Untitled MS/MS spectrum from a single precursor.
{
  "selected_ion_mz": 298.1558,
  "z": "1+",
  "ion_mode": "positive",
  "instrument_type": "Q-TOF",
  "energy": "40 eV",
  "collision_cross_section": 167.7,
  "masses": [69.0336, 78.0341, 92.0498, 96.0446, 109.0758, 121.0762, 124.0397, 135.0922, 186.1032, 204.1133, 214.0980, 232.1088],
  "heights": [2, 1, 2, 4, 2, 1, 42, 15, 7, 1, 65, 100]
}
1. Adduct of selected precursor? [M+H]+
2. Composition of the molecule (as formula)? C17H19N3O2
3. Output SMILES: Cc1cccc(NCCN2C(=O)C3C4C=CC(C4)C3C2=O)n1
